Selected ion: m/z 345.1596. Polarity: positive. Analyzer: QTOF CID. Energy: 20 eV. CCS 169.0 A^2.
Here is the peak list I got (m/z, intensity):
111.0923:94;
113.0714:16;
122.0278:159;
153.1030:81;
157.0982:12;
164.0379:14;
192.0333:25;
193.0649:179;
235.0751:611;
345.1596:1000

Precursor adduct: [M+H]+. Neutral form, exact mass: 344.1518. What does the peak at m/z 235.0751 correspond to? C8H15N2O4S+. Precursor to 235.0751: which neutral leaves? C6H10N2. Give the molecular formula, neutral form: C14H24N4O4S. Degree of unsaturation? 5. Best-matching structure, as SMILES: Cc1nn(C)c(C)c1C1COCCN1C(=O)CN(C)S(C)(=O)=O. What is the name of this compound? N-methyl-N-{2-oxo-2-[3-(1,3,5-trimethyl-1H-pyrazol-4-yl)morpholin-4-yl]ethyl}methanesulfonamide.
